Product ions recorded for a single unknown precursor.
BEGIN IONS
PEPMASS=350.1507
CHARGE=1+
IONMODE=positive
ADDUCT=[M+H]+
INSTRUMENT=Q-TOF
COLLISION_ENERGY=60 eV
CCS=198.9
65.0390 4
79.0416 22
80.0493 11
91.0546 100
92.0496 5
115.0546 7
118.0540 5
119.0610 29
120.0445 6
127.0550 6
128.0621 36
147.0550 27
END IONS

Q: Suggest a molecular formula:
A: C20H19N3O3
Q: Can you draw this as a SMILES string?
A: O=C(c1cc(-c2ccncc2)on1)N1CCC(CO)(c2ccccc2)C1
